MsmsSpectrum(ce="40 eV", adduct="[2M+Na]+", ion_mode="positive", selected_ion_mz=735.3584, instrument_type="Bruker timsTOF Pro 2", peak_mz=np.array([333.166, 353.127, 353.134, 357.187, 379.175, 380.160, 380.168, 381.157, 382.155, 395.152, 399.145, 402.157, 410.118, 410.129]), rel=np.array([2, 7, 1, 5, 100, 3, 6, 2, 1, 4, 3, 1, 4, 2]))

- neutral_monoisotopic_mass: 356.1848
- Molecular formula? C19H24N4O3
- Which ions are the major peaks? 379.175 C19H24N4NaO3+
